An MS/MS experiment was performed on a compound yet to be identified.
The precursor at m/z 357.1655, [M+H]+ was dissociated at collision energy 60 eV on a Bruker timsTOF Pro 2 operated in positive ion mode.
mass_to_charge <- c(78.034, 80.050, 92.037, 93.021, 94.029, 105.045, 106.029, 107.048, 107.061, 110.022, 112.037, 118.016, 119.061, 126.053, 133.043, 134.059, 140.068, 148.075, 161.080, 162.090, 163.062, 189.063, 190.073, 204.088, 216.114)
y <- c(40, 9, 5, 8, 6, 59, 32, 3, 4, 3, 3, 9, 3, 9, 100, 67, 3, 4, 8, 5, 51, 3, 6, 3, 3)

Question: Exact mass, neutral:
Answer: 356.1572
Question: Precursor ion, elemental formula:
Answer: C15H20F3N6O+
Question: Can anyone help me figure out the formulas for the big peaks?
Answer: 190.073 C8H8N5O+; 163.062 C7H7N4O+; 140.068 C5H9F3N+; 134.059 C8H8NO+; 126.053 C4H7F3N+; 112.037 C3H5F3N+; 80.050 C5H6N+; 78.034 C5H4N+
Question: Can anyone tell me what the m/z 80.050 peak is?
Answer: C5H6N+
Question: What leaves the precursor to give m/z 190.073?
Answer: C7H12F3N
Question: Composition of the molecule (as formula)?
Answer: C15H19F3N6O
Question: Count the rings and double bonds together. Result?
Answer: 8
Question: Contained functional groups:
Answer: amide, tertiary amine, pyridine, trifluoromethyl
Question: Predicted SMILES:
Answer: CC1CN(CC(F)(F)F)CCN(C(=O)c2cnc3c(c2)nnn3C)C1
Question: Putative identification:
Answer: 6-methyl-1-{3-methyl-3H-[1,2,3]triazolo[4,5-b]pyridine-6-carbonyl}-4-(2,2,2-trifluoroethyl)-1,4-diazepane
